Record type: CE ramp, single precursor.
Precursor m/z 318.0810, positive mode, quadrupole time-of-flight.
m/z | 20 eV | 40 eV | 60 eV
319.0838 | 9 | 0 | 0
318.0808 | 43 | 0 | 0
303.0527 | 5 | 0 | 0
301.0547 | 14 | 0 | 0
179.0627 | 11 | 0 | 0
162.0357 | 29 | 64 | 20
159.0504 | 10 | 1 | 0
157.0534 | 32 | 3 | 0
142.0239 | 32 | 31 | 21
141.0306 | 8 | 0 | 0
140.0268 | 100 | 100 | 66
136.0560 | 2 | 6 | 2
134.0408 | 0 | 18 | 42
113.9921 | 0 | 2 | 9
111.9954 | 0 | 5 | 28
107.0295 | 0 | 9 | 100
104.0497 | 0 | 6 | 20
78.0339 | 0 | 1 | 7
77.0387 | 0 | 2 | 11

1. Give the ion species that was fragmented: [M+H]+
2. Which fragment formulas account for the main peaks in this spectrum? 301.0547 C16H11ClFN2O+; 162.0357 C9H5FNO+; 134.0408 C8H5FN+; 111.9954 C5H3ClN+; 104.0497 C7H6N+; 77.0387 C6H5+
3. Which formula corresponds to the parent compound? C16H13ClFN3O
4. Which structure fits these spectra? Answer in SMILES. CC(NC(=O)c1cc2c(F)cccc2[nH]1)c1ccc(Cl)cn1
5. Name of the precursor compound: N-[(1R)-1-(5-chloropyridin-2-yl)ethyl]-4-fluoro-1H-indole-2-carboxamide
